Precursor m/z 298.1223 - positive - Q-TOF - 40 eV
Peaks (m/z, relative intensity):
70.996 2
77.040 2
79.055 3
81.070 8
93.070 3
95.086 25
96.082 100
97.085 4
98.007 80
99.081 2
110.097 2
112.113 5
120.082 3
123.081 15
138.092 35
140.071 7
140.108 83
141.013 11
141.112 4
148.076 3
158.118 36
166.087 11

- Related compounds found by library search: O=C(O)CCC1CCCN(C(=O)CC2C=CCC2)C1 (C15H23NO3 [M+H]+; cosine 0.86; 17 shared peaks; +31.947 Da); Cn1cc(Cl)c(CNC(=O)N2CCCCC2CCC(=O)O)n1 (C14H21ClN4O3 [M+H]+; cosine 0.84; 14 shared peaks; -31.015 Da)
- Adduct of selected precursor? [M+H]+
- Determine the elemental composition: C13H19N3O3S
- Groups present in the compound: carboxylic acid, urea, piperidine, thiazole
- Assigned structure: O=C(O)CCC1CCCN(C(=O)NCc2cscn2)C1
